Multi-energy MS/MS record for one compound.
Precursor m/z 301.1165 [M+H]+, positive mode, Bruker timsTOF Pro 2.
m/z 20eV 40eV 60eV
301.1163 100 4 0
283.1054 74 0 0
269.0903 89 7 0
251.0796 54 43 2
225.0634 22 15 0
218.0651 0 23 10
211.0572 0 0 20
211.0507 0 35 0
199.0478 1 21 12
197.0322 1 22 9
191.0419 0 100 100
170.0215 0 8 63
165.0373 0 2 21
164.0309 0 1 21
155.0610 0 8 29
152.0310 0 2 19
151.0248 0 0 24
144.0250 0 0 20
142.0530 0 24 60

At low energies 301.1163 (C14H16F3N2O2+) dominates the spectrum; 191.0419 (C10H5F2N2+) does so at high energies.
- MolecularFormula: C14H15F3N2O2
- Canonical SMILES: COC1CC(CO)N(c2ccc(C#N)c(C(F)(F)F)c2)C1
